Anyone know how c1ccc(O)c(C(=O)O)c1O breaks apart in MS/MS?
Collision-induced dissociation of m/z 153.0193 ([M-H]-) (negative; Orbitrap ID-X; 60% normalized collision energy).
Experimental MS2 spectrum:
41.0029 100
49.0080 2
65.0028 8
65.0392 39 C5H5-
67.0185 51
91.0185 24 C6H3O-
109.0291 7 C6H5O2-
